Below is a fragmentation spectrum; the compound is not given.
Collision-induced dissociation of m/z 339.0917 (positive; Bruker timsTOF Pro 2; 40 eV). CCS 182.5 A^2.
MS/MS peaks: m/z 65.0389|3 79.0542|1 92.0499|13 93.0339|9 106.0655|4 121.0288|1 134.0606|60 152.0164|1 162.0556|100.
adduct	[M+H]+
formula	C17H14N4O2S
smiles	CC(=O)Nc1cccc(C(=O)Nc2nc(-c3ccccc3)ns2)c1
name	3-acetamido-N-(3-phenyl-1,2,4-thiadiazol-5-yl)benzamide
